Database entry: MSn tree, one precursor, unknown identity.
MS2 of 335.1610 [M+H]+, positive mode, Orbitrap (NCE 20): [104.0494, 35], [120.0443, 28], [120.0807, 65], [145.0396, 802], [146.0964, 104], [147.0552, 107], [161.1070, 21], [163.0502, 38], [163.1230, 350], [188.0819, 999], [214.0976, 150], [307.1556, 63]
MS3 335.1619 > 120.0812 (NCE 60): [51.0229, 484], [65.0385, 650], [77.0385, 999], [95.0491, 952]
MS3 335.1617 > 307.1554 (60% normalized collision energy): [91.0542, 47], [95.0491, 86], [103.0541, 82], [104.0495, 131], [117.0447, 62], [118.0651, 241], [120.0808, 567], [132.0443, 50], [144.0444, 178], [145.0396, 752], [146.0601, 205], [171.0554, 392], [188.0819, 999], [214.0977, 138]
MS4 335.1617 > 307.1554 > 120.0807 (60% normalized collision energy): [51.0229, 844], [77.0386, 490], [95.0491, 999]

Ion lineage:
C18H19N6O+ -(C10H9N5O)-> C8H10N+
C18H19N6O+ -(N2)-> C18H19N4O+ -(C10H9N3O)-> C8H10N+
{"formula": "C18H18N6O", "smiles": "c1ccc(C(=O)N2CCN(c3ccccc3)CC2)c(-n2cnnn2)c1"}
